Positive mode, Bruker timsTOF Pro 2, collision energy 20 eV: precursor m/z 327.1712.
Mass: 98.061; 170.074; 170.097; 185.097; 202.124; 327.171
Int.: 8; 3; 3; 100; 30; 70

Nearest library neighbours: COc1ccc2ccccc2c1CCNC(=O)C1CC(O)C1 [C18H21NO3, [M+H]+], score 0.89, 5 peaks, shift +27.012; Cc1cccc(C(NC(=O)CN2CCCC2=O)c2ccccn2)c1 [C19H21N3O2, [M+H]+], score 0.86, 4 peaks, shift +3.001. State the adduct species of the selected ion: [M+H]+. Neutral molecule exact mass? 326.1630. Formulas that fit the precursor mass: C11H24ClFN6O2 (+1.8 ppm), C17H27O4P (-2.4 ppm), C19H22N2O3 (+2.7 ppm), C11H26N4O5S (+4.7 ppm), C12H27FN4OS2 (+8.9 ppm); 40 CHNOPSFCl formulas within 10 ppm. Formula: C19H22N2O3. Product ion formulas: 202.124 C13H16NO+, 185.097 C13H13O+, 170.097 C12H12N+, 98.061 C5H8NO+. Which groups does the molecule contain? amide, lactam, methoxy, benzene ring. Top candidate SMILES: COc1ccc2ccccc2c1CCNC(=O)C1CCCC(=O)N1.
